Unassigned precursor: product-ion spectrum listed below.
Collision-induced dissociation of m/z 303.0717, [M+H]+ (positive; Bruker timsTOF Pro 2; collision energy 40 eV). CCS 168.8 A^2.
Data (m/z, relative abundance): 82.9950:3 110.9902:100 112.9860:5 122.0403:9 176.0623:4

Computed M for [M+H]+: 303.0717 - 1.0073 = 302.0644
Against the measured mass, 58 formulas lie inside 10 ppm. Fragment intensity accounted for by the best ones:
C6H13ClF2N8S +1.2 ppm, 100%
C11H12F2N4O2S -1.6 ppm, 100%
C14H11FN4OS +2.2 ppm, 100%
C11H9F3N4O3 +5.8 ppm, 100%
C13H15FO5S +6.6 ppm, 100%
Coverage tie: C14H11FN4OS and C11H9F3N4O3. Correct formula C14H11FN4OS, mass error +2.2 ppm, RDBE 11.
Assigned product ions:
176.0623 C9H7FN3+, loss of C5H5NOS
110.9902 C5H3OS+, loss of C9H9FN4
82.9950 C4H3S+, loss of C10H9FN4O
Bond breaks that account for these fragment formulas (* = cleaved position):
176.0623 *Cc1nc(-c2ccc(F)cc2)n[nH]1
110.9902 *C(=O)c1cccs1
82.9950 *c1cccs1
Result: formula C14H11FN4OS, SMILES Fc1ccc(-c2n[nH]c(CNC(=O)c3cccs3)n2)cc1
